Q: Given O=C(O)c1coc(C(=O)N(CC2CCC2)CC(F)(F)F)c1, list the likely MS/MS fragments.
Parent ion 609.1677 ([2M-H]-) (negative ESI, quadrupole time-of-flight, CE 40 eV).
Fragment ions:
S, over 30%:
220.0780	260.0906
M, 5 to 30%:
192.0474
W, up to 5%:
240.0862
